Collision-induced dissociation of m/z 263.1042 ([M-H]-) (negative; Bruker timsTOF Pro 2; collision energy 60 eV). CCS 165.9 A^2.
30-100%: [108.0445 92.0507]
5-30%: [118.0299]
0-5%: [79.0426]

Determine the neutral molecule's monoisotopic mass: 264.1110
What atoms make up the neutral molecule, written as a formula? C13H16N2O4
Double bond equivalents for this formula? 7
Please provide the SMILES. COc1nc(C)ccc1C(=O)NC1CC(C(=O)O)C1
Best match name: (1s,3s)-3-(2-methoxy-6-methylpyridine-3-amido)cyclobutane-1-carboxylic acid
